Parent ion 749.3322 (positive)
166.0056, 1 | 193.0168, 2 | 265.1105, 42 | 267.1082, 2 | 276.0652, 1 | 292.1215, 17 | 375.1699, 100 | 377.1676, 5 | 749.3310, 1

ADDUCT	[2M+H]+
NEUTRAL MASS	374.1622
FORMULA	C18H23ClN6O
PRECURSOR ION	C36H47Cl2N12O2+
FRAGMENTS	375.1699 C18H24ClN6O+; 265.1105 C14H18ClN2O+
SMILES	CC1CCCCN1C(=O)c1ccc(NCc2nnnn2C2CC2)cc1Cl
INSTRUMENT	Bruker timsTOF Pro 2
COLLISION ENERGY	20/40/60 eV combined
CCS	268.2
